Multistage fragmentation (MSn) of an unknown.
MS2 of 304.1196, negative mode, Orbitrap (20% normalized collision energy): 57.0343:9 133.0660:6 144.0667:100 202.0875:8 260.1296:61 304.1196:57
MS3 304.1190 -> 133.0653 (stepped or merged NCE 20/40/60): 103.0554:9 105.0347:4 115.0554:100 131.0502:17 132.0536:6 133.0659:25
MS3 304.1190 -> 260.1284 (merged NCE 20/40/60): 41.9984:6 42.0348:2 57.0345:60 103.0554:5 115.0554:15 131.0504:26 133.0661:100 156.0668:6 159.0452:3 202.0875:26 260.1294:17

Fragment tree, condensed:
C16H18NO5- -(C7H9NO4)-> C9H9O-
C16H18NO5- -(CO2)-> C15H18NO3-
1. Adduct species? [M-H]-
2. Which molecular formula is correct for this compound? C16H19NO5
3. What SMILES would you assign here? O=C(O)CC1COCCN1C(=O)C1OCCc2ccccc21
